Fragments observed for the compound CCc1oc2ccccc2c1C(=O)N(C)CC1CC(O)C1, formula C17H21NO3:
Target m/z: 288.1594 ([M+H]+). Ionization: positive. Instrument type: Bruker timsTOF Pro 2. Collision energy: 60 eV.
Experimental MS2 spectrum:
small: 126.046 [C10H6+] 128.063 [C10H8+] | medium: 127.055 [C10H7+] 144.057 [C10H8O+] 145.066 [C10H9O+] 156.045 [C10H6NO+] | large: 91.055 [C7H7+] 102.047 [C8H6+] 115.055 [C9H7+] 117.070 [C9H9+] 130.042 [C9H6O+] 158.037 [C10H6O2+] 173.061 [C11H9O2+]
